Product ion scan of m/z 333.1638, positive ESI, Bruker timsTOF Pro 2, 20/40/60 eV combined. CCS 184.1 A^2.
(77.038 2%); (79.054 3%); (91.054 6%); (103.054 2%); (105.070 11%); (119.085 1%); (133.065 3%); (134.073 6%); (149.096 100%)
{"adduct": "[M+H]+", "neutral_mass": "332.1558", "formula": "C18H24N2O2S", "fragments": "149.096 C10H13O+, 134.073 C9H10O+, 133.065 C9H9O+, 105.070 C8H9+, 91.054 C7H7+", "diagnostic_ions": "91.054 = benzyl/tropylium; 77.038 = phenyl", "smiles": "CCc1nc(CC(=O)N(C)Cc2cc(C)c(OC)c(C)c2)cs1", "name": "2-(2-ethyl-1,3-thiazol-4-yl)-N-[(4-methoxy-3,5-dimethylphenyl)methyl]-N-methylacetamide"}
